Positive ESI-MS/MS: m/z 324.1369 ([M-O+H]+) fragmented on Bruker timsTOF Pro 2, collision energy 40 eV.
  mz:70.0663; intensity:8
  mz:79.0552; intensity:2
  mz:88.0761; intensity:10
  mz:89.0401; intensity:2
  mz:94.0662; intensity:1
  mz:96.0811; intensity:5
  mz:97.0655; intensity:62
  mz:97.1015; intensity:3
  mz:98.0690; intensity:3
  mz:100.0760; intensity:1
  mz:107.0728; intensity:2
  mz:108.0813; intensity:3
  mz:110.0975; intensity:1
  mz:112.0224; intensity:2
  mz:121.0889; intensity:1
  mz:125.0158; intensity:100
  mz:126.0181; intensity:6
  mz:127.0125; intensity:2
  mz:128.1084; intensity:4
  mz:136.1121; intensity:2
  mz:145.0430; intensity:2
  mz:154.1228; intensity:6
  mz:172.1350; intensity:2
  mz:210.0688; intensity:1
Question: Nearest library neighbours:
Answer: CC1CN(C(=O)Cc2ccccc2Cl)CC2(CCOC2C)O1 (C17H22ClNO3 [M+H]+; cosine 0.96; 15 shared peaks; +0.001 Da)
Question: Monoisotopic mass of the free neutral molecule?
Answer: 339.1237
Question: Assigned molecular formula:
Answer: C17H22ClNO4
Question: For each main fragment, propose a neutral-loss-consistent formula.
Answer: 154.1228 C9H16NO+, 128.1084 C7H14NO+, 125.0158 C7H6Cl+, 108.0813 C7H10N+, 97.0655 C6H9O+, 96.0811 C6H10N+, 88.0761 C4H10NO+, 70.0663 C4H8N+
Question: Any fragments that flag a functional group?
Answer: 125.0158 = chlorobenzyl
Question: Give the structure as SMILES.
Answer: Clc1ccc(C(NC(=O)C2CC(C)C(C(=O)O)O2)C(C)C)cc1
